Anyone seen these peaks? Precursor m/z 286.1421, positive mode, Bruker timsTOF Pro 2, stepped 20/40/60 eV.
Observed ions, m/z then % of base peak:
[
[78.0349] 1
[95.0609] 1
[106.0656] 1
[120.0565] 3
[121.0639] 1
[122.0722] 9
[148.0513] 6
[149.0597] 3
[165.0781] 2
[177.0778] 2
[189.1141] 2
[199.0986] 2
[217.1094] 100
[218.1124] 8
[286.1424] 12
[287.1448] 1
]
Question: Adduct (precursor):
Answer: [M+H]+
Question: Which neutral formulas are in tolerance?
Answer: C11H24ClNO5 (+1.8 ppm), C13H15N7O (+3.6 ppm), C17H19NO3 (-5.9 ppm), C12H19N3O5 (+8.3 ppm), C12H22F3NOS (-9.1 ppm); 28 CHNOPSFCl formulas within 10 ppm
Question: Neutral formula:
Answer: C13H15N7O
Question: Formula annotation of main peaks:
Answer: 217.1094 C11H13N4O+, 148.0513 C7H6N3O+, 122.0722 C6H8N3+
Question: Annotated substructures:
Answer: tertiary amine, pyrrolidine, pyrazole, pyrimidine
Question: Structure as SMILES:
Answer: O=c1cc(CN2CCCC2c2ncn[nH]2)[nH]c2ccnn12
Question: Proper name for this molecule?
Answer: 5-{[(2S)-2-(1H-1,2,4-triazol-5-yl)pyrrolidin-1-yl]methyl}-4H,7H-pyrazolo[1,5-a]pyrimidin-7-one
